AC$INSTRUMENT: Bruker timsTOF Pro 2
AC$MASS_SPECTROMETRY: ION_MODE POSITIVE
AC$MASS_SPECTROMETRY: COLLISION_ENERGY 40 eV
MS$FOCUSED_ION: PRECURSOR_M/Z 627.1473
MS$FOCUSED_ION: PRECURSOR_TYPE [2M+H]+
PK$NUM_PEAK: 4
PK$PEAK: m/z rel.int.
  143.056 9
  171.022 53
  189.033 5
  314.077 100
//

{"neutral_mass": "313.0697", "formula": "C13H13F2N3O2S"}
